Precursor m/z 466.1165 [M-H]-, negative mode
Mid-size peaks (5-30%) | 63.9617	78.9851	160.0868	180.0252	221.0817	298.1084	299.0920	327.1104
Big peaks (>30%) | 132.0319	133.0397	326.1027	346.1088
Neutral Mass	467.1239
Candidate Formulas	C20H20F3N5O3S (-0.3 ppm), C19H31Cl2N3O2S2 (+0.6 ppm), C14H22FN7O8S (+0.7 ppm), C24H23FN3O2PS (+1.1 ppm); 158 CHNOPSFCl formulas within 5 ppm
Formula	C20H20F3N5O3S
Smiles	c1(C(F)(F)F)cnc(Nc2ccc(O)cc2)nc1NCc1cccc(N(C)S(C)(=O)=O)c1
Instrument	Orbitrap ID-X
Collision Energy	60% (normalized)
